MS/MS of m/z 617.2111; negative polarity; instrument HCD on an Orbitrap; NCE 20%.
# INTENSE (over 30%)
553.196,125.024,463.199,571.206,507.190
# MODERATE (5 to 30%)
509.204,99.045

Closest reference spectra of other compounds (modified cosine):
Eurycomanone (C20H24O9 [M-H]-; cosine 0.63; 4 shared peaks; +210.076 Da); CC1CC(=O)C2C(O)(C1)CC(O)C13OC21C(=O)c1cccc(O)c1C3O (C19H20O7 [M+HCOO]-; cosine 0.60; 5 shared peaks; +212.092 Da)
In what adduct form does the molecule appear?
[M+HCOO]-
MolecularFormula:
C26H36O14
Fragment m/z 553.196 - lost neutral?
CH4O3
RDBE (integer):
9
Biosynthetic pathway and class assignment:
Terpenoids / Triterpenoids / Quassinoids
Substance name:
Eurycomanol 2-O-
Molecular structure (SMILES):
C=C1C(O)C2(O)OCC34C(CC5C(C)=CC(OC6OC(CO)C(O)C(O)C6O)C(O)C5(C)C23)OC(=O)C(O)C14O
Natural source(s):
Eurycoma longifolia
